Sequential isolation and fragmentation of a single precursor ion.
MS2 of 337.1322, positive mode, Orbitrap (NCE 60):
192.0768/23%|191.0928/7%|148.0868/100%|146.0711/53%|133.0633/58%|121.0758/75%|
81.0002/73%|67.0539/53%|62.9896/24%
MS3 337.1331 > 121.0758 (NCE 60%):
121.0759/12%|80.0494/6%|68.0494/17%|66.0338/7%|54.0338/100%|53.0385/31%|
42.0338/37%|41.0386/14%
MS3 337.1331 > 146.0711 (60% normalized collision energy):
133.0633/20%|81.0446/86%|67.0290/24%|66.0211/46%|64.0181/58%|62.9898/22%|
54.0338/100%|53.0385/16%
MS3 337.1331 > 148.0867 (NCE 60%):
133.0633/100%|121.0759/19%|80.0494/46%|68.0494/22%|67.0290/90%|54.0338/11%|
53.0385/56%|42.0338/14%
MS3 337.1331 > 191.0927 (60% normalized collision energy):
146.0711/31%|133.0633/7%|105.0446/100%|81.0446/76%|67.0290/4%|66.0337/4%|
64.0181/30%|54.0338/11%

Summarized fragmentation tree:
C15H21N4O3S+ -(C7H13NO3S)-> C8H8N3+
C15H21N4O3S+ -(C7H11NO3S)-> C8H10N3+
C15H21N4O3S+ -(C6H10O2S)-> C9H11N4O+
Q: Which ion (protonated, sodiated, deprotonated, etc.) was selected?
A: [M+H]+
Q: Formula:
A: C15H20N4O3S
Q: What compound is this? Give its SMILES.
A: Cc1cc(C(=O)NC(C)C2(S(C)(=O)=O)CC2)n2nc(C)cc2n1
